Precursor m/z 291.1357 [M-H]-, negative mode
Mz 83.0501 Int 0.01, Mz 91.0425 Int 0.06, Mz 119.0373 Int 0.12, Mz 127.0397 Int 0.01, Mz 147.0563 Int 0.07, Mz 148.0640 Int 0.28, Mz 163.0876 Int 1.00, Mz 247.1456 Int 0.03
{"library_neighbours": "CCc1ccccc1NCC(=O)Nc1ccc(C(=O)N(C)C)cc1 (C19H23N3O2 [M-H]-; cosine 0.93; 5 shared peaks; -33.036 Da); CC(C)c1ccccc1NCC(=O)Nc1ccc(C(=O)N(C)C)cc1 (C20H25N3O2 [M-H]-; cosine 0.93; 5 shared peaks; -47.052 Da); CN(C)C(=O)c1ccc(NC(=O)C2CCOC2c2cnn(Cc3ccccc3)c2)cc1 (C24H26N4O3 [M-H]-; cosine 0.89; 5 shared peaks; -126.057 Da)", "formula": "C15H20N2O4", "precursor_ion": "C15H19N2O4-", "smiles": "CN(C)C(=O)c1ccc(NC(=O)CC(C)(C)C(=O)O)cc1", "instrument": "Bruker timsTOF Pro 2", "collision_energy": "40 eV", "ccs": "177.5"}
